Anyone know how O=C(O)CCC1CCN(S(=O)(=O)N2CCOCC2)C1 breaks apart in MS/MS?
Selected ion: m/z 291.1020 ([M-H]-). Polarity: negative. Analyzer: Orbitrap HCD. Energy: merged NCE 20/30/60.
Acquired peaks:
Dominant: 204.0329 [C7H10NO4S-],291.1015 [C11H19N2O5S-]
Intermediate: 63.9619 [O2S-],64.9697 [HO2S-],77.9650 [NO2S-],79.9568 [O3S-],91.9807 [CH2NO2S-],95.0497 [C6H7O-],124.0763 [C7H10NO-],150.0225 [C4H8NO3S-],165.0333 [C4H9N2O3S-],203.0854 [C8H15N2O2S-]
Minor: 78.9728 [HNO2S-],79.9806 [H2NO2S-],80.9646,247.1117 [C10H19N2O3S-]
